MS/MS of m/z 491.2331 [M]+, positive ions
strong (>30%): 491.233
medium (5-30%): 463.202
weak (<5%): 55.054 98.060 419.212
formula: C32H31N2O3+
class: Benzopyrans / 1-benzopyrans
groups: carboxylic acid, aniline nitrogen, benzene ring
smiles: O=C(O)c1ccccc1C1=c2cc3c4c(c2Oc2c1cc1c5c2CCCN5CCC1)CCC[N+]=4CCC3
instrument: Orbitrap ID-X
collision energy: NCE 60%
